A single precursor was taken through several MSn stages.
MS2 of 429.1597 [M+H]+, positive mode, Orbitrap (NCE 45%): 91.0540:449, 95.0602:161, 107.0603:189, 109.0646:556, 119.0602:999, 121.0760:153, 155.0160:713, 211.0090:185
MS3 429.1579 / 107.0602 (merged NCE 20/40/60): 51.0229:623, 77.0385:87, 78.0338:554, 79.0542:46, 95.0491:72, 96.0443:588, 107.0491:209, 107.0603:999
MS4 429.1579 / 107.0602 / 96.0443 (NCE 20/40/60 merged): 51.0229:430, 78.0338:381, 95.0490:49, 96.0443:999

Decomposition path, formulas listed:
C21H25N4O4S+, minus C15H18N2O4S gives C6H7N2+
formula: C21H24N4O4S
smiles: Cc1ccc(S(=O)(=O)N2C(=O)CCC2C(=O)N2CCN(c3ccccn3)CC2)cc1
name: 1-(4-METHYLBENZENESULFONYL)-5-[4-(PYRIDIN-2-YL)PIPERAZINE-1-CARBONYL]PYRROLIDIN-2-ONE
